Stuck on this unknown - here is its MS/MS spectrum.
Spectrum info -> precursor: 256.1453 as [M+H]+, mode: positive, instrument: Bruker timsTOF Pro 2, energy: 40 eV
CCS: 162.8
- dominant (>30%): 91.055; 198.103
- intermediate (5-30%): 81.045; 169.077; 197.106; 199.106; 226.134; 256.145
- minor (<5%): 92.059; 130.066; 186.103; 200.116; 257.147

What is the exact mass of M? 255.1372
PRECURSOR_FORMULA: C15H18N3O+
Which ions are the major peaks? 226.134 C14H16N3+, 198.103 C12H12N3+, 197.106 C13H13N2+, 186.103 C11H12N3+, 169.077 C11H9N2+, 91.055 C7H7+, 81.045 C4H5N2+
Interpret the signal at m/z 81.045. C4H5N2+
List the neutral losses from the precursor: CH2O (formaldehyde) to 226.134
Peaks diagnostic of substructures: 91.055 = benzyl/tropylium
Formula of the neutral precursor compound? C15H17N3O
Double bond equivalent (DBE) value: 9
What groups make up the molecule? alcohol; aniline nitrogen; benzene ring; pyrimidine
Connectivity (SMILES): OCC1CN(c2ccnc(Cc3ccccc3)n2)C1
